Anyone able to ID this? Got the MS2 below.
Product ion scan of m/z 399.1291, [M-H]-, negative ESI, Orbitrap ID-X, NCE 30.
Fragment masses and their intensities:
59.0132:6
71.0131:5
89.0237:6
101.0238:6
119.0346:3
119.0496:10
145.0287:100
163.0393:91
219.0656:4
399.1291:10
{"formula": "C18H24O10", "groups": "ester; phenol; alcohol; glycoside; benzene ring", "smiles": "O=C(C=Cc1ccc(O)cc1)OC(CO)COC1OC(CO)C(O)C(O)C1O", "name": "Regaloside H"}
